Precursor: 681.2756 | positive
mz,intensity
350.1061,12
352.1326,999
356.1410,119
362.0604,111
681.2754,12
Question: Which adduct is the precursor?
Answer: [2M+Na]+
Question: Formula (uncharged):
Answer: C19H20FNO3
Question: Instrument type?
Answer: Bruker timsTOF Pro 2
Question: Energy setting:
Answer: 20 eV
Question: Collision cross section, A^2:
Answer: 251.5
